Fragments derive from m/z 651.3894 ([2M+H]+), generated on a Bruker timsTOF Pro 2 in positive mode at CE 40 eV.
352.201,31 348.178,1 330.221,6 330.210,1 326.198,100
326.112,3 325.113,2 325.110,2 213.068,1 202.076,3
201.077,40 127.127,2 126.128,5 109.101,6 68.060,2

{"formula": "C18H23N5O", "precursor_ion": "C36H47N10O2+", "fragments": "326.198 C18H24N5O+; 201.077 C10H9N4O+; 126.128 C8H16N+; 109.101 C8H13+", "groups": "urea; benzene ring", "smiles": "O=C(NCc1cccc(-n2cncn2)c1)NCC(C1CC1)C1CC1"}
